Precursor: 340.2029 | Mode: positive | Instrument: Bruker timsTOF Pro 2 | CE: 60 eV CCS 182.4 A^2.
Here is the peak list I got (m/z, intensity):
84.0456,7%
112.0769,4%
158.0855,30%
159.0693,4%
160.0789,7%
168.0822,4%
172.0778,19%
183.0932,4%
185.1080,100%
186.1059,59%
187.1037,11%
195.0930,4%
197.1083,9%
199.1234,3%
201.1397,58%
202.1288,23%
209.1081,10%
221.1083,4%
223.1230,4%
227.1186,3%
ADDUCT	[M+H]+
PRECURSOR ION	C20H26N3O2+
FORMULA	C20H25N3O2
RDBE	10
SMILES	CCN1CC(C(=O)Nc2c(C(C)C)c(C)nc3ccccc23)CC1=O
